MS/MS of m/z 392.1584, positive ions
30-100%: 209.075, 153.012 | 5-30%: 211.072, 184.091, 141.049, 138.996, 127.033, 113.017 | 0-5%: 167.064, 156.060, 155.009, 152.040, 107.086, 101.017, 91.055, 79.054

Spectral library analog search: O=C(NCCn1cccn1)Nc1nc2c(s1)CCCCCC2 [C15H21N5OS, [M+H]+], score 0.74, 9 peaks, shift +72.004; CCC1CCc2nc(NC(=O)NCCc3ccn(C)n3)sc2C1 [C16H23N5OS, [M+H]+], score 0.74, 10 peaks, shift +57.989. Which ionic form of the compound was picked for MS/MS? [M+H]+. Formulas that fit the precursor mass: C15H26N3O7P (+0.7 ppm), C18H25N5OS2 (+2.7 ppm), C26H18FN3 (+6.8 ppm), C18H22FN5O2S (+8.4 ppm), C20H26NO5P (-9.6 ppm); 109 CHNOPSFCl formulas within 10 ppm. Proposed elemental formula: C18H25N5OS2. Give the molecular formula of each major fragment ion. 209.075 C10H13N2OS+; 153.012 C6H5N2OS+; 141.049 C6H9N2S+. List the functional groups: urea; thiazole. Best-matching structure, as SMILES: CCC1CCc2nc(NC(=O)N3CCCN(c4nccs4)CC3)sc2C1. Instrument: Bruker timsTOF Pro 2. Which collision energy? 60 eV. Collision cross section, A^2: 190.8.
